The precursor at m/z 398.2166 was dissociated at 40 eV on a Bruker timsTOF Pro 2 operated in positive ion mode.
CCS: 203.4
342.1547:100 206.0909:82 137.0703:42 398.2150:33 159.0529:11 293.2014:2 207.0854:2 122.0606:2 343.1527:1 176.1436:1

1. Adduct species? [M+Na]+
2. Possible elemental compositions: C19H29N5O3 (+0.9 ppm), C19H37NO2S2 (+2.2 ppm), C19H34FNO3S (+8.1 ppm), C24H29N3O (-9.8 ppm); 27 CHNOPSFCl formulas within 10 ppm
3. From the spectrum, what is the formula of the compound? C19H29N5O3
4. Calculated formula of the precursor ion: C19H29N5NaO3+
5. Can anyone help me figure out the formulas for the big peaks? 342.1547 C15H21N5NaO3+, 206.0909 C8H13N3NaO2+, 159.0529 C7H8N2NaO+, 137.0703 C7H9N2O+
6. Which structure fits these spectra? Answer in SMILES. COC1CC(c2nnc(C)o2)N(C(=O)c2cc(C(C)C)n(C(C)(C)C)n2)C1
